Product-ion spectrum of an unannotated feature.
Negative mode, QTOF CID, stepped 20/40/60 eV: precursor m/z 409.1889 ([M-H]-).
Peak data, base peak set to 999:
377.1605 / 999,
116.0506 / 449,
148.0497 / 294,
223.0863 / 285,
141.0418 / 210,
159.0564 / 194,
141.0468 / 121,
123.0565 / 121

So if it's [M-H]-, the molecule itself is 409.1889 + 1.0073 = 410.1962 Da.
Accurate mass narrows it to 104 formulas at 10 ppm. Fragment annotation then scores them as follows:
C15H26N10O2S +0.2 ppm, 100%
C22H26N4O4 +1.9 ppm, 100%
C20H31N2O5P -2.2 ppm, 100%
Fragment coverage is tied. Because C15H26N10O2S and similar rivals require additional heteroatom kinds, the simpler C22H26N4O4 is chosen (+1.9 ppm; RDBE 12).
Subformula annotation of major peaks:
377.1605 C21H21N4O3-, loss of methanol (CH4O)
223.0863 C14H11N2O-, loss of C8H14N2O3
159.0564 C9H7N2O-, loss of C13H18N2O3
141.0468 C9H5N2-, loss of C13H20N2O4
123.0565 C6H7N2O-, loss of C16H18N2O3
116.0506 C8H6N-, loss of C14H19N3O4
Substructures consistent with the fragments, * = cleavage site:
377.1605 *C1(c2nc(C3CCOCC3)no2)CCN(C(=O)c2cccc3cc[nH]c23)CC1
223.0863 *C1(*)CCN(C(=O)c2cccc3cc[nH]c23)CC1
159.0564 *N(*)C(=O)c1cccc2cc[nH]c12
116.0506 *c1cccc2cc[nH]c12
Our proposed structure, COC1(c2nc(C3CCOCC3)no2)CCN(C(=O)c2cccc3cc[nH]c23)CC1, matches the formula C22H26N4O4.
